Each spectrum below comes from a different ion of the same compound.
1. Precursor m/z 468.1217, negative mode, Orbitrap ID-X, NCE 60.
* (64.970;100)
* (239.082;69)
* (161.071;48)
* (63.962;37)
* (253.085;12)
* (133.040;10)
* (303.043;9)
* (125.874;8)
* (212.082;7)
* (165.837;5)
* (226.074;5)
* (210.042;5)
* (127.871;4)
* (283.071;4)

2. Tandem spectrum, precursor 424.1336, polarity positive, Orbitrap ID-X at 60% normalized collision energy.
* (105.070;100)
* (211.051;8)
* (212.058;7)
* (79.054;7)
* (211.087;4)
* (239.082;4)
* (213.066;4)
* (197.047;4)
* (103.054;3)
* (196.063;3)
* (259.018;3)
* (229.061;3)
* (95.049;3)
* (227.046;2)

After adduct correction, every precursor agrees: 423.1235 from 468.1217 as [M+HCOO]-; 423.1263 from 424.1336 as [M+H]+.
{"formula": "C22H21N3O4S", "fragments": "from the [M+HCOO]- precursor, 303.043 C14H11N2O4S-, 239.082 C14H11N2O2-, 133.040 C7H5N2O-, 64.970 HO2S-, 63.962 O2S-", "smiles": "CCN1C(=O)c2cc(S(=O)(=O)NCc3cccc(C)c3)ccc2Oc2cccnc21"}
